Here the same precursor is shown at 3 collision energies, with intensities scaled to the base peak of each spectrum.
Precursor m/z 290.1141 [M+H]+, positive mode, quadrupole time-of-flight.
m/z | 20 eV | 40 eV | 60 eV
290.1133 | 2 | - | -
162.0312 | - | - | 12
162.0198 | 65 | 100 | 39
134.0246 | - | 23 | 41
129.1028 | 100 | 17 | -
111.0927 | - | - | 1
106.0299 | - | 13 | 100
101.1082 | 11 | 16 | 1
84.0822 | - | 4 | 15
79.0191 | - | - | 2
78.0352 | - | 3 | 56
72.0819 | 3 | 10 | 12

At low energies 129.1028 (C6H13N2O+) dominates the spectrum; 106.0299 (C6H4NO+) does so at high energies.
FORMULA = C14H15N3O4
SMILES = CCN(C(=O)c1ccc2oc(=O)[nH]c2c1)C1CCNC1=O
NAME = N-ethyl-2-oxo-N-(2-oxopyrrolidin-3-yl)-2,3-dihydro-1,3-benzoxazole-5-carboxamide
